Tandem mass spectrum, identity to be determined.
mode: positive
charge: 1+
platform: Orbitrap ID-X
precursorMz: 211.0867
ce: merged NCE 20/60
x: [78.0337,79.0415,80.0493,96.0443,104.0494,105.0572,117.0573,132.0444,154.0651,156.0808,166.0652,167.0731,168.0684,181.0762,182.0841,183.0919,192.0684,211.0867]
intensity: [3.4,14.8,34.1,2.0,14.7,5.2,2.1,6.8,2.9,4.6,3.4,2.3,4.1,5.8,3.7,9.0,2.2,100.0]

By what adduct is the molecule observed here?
[M+H]+
State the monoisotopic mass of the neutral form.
210.0793
Precursor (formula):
C13H11N2O+
Give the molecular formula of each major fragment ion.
183.0919 C12H11N2+, 182.0841 C12H10N2+, 181.0762 C12H9N2+, 132.0444 C8H6NO+, 105.0572 C7H7N+, 104.0494 C7H6N+, 80.0493 C5H6N+, 79.0415 C5H5N+
Give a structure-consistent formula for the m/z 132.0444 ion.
C8H6NO+
Precursor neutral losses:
CO (carbon monoxide) to 183.0919, CH2O (formaldehyde) to 181.0762
Determine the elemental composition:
C13H10N2O
Unsaturation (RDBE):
10
Class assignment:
Organic oxygen compounds > Organooxygen compounds > Carbonyl compounds
Can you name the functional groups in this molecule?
ketone, pyridine
Structure, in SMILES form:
O=C(C=Cc1cccnc1)c1ccncc1
